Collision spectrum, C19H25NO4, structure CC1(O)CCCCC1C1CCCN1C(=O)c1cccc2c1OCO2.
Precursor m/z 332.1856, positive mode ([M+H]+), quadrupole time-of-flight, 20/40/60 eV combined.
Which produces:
High [>30%]: 149.0243 [C8H5O3+] / 314.1756 [C19H24NO3+] | Mid [5-30%]: 218.0816 [C12H12NO3+] | Low [<5%]: 121.0289 [C7H5O2+]
Collision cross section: 174.5
